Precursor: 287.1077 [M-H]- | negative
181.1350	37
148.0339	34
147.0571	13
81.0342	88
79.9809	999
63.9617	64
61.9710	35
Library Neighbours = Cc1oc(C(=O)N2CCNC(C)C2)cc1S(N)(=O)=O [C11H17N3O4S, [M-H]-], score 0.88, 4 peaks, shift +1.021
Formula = C12H20N2O4S
Fragments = 81.0342 C5H5O-, 79.9809 H2NO2S-, 63.9617 O2S-
Rdbe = 4
Smiles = Cc1oc(C(=O)NC(C)C(C)(C)C)cc1S(N)(=O)=O
Instrument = Bruker timsTOF Pro 2
Collision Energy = 40 eV
